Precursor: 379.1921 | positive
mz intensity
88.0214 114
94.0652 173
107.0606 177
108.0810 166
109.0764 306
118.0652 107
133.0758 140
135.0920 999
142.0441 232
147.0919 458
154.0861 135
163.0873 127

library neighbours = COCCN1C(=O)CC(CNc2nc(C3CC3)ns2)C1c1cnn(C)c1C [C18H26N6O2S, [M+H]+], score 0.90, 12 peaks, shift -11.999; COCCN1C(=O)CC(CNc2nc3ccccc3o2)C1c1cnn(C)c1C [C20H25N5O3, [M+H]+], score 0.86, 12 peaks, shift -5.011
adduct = [M+H]+
neutral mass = 378.1838
formula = C17H26N6O2S
smiles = O=C1CC(CNc2nc(CC)ns2)C(c2cnn(C)c2C)N1CCOC
instrument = Bruker timsTOF Pro 2
collision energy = 60 eV
ccs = 188.1
